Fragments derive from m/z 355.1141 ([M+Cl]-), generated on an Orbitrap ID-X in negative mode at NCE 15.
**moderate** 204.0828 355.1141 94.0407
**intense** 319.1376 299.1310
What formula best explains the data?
C16H18F2N4O
SMILES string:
[nH]1ncnc1C(C)NC(=O)C1(c2ccc(F)cc2F)CCCC1
